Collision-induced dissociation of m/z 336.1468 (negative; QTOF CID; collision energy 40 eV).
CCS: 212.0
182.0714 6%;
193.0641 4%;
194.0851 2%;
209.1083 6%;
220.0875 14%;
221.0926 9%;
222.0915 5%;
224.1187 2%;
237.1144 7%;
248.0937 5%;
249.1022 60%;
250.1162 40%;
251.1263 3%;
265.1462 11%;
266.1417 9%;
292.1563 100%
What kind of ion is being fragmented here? [M-H]-. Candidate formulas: C18H19N5O2 (+0.6 ppm), C12H23F4NO5 (+8.4 ppm), C15H23N5O2S (-9.4 ppm); 37 CHNOPSFCl formulas within 10 ppm. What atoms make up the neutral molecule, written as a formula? C18H19N5O2. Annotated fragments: 292.1563 C17H18N5-, 266.1417 C15H16N5-, 248.0937 C14H10N5-, 182.0714 C11H8N3-. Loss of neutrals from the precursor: CO2 (carbon dioxide) to 292.1563. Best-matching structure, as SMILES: CC(C)n1ncc2c(C(=O)O)cc(C=Cc3cc4n(n3)CCC4)nc21.
